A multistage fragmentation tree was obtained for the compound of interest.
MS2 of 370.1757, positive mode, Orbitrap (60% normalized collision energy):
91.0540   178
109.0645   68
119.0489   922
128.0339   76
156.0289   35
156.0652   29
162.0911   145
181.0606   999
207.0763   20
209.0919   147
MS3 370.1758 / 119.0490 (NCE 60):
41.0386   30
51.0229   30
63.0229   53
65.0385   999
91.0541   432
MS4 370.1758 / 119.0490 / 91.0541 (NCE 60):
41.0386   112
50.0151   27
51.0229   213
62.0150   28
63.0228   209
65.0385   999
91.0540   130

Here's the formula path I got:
C20H24N3O4+, minus C12H17N3O3 gives C8H7O+, minus CO gives C7H7+
1. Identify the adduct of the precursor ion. [M+H]+
2. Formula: C20H23N3O4
3. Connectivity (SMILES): CCOc1cn2c(cc1=O)C(=O)N(CCNC(=O)c1ccccc1C)CC2
